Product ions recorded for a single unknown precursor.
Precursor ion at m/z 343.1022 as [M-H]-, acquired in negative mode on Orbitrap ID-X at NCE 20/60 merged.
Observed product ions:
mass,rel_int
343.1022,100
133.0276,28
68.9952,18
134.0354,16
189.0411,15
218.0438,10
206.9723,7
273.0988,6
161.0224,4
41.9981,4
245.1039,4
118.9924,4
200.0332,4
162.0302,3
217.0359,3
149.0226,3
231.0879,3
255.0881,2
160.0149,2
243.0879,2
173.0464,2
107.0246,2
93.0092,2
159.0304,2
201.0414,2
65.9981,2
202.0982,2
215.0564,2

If [M-H]- is correct, the neutral compound is 343.1022 + 1.0073 = 344.1095 Da.
Searched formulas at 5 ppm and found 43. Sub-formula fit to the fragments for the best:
C14H15F3N4O3 -0.4 ppm, 91%
C14H23F3O2S2 +0.9 ppm, 86%
C8H16F3N8O2P +2.6 ppm, 85%
C13H19F3O7 +3.5 ppm, 86%
The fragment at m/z 41.9981 argues against C13H19F3O7, since only C14H15F3N4O3 gives a fit, namely CNO-.
Best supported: C14H15F3N4O3, mass error -0.4 ppm, RDBE 8.
Explained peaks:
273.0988 C13H13N4O3-, loss of CHF3
245.1039 C12H13N4O2-, loss of C2HF3O
217.0359 C9H5N4O3-, loss of C5H9F3
189.0411 C8H5N4O2-, loss of C6H9F3O
162.0302 C7H4N3O2-, loss of C7H10F3NO
134.0354 C6H4N3O-, loss of C8H10F3NO2
133.0276 C6H4F3-, loss of C8H10N4O3
68.9952 CF3-, loss of C13H14N4O3
41.9981 CNO-, loss of C13H14F3N3O2; cyanate
Explained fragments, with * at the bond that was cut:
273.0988 *C1CN(C(=O)c2cnc3[nH]c(=O)[nH]c3c2)CC(C)(C)O1
245.1039 *CN(CC(*)(C)C)C(=O)c1cnc2[nH]c(=O)[nH]c2c1
162.0302 *C(=O)c1cnc2[nH]c(=O)[nH]c2c1
134.0354 *c1cnc2[nH]c(=O)[nH]c2c1
So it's CC1(C)CN(C(=O)c2cnc3[nH]c(=O)[nH]c3c2)CC(C(F)(F)F)O1, which fits C14H15F3N4O3.
Caveat: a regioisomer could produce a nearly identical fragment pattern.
